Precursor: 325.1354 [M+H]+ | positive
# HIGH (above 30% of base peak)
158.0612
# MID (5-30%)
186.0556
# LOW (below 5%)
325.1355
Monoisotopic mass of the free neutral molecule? 324.1274. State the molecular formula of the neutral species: C19H17FN2O2. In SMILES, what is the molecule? C=C1c2ccccc2C(=O)N1CC(=O)NCCc1cccc(F)c1. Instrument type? Bruker timsTOF Pro 2. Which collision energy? 20 eV. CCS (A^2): 172.0.
